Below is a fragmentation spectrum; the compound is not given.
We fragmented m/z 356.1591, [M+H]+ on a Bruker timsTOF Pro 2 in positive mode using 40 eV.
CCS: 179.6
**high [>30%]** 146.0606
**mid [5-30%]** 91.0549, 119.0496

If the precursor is [M+H]+, then M = 356.1591 - 1.0073 = 355.1518 Da.
formula_candidates=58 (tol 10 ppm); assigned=C17H20F3N3O2; error=+3.0 ppm; rdbe=8
Interpreting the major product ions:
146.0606 C9H8NO+, loss of C8H13F3N2O
119.0496 C8H7O+, loss of C9H14F3N3O
Which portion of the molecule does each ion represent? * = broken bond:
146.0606 *Cc1ccc(OC)c(C#N)c1
119.0496 *Cc1ccc(OC)c(*)c1
Everything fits N-{1-[(3-cyano-4-methoxyphenyl)methyl]-6-(trifluoromethyl)piperidin-3-yl}acetamide, C17H20F3N3O2, SMILES COc1ccc(CN2CC(NC(C)=O)CCC2C(F)(F)F)cc1C#N.
